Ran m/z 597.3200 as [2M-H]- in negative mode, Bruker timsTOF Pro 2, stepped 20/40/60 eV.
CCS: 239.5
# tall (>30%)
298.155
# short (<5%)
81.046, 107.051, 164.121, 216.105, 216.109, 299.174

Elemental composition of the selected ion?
C34H41N6O4-
What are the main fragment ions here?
298.155 C17H20N3O2-
Molecular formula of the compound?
C17H21N3O2
DBE:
9
Tentative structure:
Cc1cnn(C2CCCN(C(=O)Cc3cccc(O)c3)C2)c1
